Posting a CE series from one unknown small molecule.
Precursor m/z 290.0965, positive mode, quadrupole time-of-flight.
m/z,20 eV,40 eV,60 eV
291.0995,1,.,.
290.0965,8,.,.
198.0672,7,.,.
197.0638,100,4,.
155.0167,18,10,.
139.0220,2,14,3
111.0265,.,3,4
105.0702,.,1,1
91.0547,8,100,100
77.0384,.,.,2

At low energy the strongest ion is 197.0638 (C10H13O2S+), but at high energy 91.0547 (C7H7+) outgrows it.
- Anyone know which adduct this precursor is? [M+H]+
- Which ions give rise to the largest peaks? 197.0638 C10H13O2S+; 155.0167 C7H7O2S+; 139.0220 C7H7OS+; 91.0547 C7H7+
- Chemical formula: C14H15N3O2S
- SMILES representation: O=S(=O)(CCCn1ccnc1C#N)c1cccc(C)c1
- Identified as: 1-[3-(3-methylbenzenesulfonyl)propyl]-1H-imidazole-2-carbonitrile
